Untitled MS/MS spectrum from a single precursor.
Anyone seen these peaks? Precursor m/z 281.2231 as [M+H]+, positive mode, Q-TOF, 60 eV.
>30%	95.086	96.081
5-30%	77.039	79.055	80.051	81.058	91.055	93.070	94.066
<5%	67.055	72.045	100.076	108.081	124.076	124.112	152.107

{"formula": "C16H28N2O2", "smiles": "CN(C)C(=O)CC1(O)CCCN(CC2=CCCCC2)C1", "name": "2-{1-[(cyclohex-1-en-1-yl)methyl]-3-hydroxypiperidin-3-yl}-N,N-dimethylacetamide"}
